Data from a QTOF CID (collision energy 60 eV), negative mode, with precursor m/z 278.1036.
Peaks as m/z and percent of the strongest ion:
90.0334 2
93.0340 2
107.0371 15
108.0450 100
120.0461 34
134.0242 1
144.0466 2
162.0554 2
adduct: [M-H]-
neutral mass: 279.1107
precursor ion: C14H16NO5-
fragments: 120.0461 C7H6NO-, 108.0450 C6H6NO-
formula: C14H17NO5
rdbe: 7
groups: carboxylic acid; amide; methoxy; benzene ring
name: 2-[3-(3-methoxycyclobutaneamido)phenoxy]acetic acid
smiles: COC1CC(C(=O)Nc2cccc(OCC(=O)O)c2)C1
